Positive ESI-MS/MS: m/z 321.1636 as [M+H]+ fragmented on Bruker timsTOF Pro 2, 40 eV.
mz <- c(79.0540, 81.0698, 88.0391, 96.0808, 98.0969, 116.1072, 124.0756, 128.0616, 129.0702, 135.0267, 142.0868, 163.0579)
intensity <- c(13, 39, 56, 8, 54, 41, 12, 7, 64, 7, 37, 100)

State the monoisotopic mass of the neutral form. 320.1558. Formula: C17H24N2O2S. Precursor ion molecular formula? C17H25N2O2S+. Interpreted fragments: 163.0579 C10H11S+; 129.0702 C10H9+; 98.0969 C6H12N+. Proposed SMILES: O=C(NCC1SCCc2ccccc21)N1CCCC(CO)C1. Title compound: N-[(3,4-dihydro-1H-2-benzothiopyran-1-yl)methyl]-3-(hydroxymethyl)piperidine-1-carboxamide.
